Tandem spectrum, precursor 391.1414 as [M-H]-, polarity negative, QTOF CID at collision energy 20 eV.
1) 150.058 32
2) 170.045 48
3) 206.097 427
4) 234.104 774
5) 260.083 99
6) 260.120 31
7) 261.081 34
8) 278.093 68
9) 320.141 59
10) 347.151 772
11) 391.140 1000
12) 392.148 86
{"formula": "C21H20N4O4", "rdbe": "14", "smiles": "c1(C)c(C(=O)N2CCOCC2C(=O)O)nnn1-c1ccc(-c2ccccc2)cc1", "name": "4-(1-{[1,1'-biphenyl]-4-yl}-5-methyl-1H-1,2,3-triazole-4-carbonyl)morpholine-3-carboxylic acid"}
